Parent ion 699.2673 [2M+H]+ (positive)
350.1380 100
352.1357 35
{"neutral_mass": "349.1306", "formula": "C16H20ClN5O2", "precursor_ion": "C32H41Cl2N10O4+", "instrument": "Bruker timsTOF Pro 2", "collision_energy": "20 eV", "ccs": "268.5"}
